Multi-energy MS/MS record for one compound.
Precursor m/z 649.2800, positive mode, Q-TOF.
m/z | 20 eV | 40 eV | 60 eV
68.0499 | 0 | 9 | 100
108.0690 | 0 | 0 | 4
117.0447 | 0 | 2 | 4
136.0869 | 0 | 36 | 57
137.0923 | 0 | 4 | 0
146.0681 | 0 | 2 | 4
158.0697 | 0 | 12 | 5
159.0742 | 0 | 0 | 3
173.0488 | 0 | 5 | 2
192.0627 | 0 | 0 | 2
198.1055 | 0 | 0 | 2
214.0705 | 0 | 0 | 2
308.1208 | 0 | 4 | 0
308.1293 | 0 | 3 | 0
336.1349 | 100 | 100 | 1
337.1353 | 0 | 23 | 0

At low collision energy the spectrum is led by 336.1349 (C15H16FN7Na+); at high energy, 68.0499 (C4H6N+) takes over.
1. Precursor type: [2M+Na]+
2. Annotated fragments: 336.1349 C15H16FN7Na+; 158.0697 C7H9N3Na+; 136.0869 C7H10N3+; 68.0499 C4H6N+
3. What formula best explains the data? C15H16FN7
4. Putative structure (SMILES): Cc1ccc(F)c(-n2nnnc2CN2CC(n3cccn3)C2)c1
